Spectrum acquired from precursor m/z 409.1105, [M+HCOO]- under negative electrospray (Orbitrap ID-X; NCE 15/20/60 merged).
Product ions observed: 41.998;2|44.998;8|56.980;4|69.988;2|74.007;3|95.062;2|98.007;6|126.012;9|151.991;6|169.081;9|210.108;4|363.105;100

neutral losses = CH2O2 (formic acid from the adduct) to 363.105
formula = C17H21ClN4OS
smiles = Cc1nc(CN2CCCN(C(=O)Nc3cccc(Cl)c3)CC2)cs1
